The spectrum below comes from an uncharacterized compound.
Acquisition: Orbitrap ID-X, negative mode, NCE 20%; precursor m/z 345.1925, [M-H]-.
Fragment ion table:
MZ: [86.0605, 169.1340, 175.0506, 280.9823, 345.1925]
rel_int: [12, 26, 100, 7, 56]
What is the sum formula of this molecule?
C18H26N4O3
Any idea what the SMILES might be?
CC(=O)Nc1cccc(NC(=O)N2CCCN(C(=O)C(C)C)CC2)c1
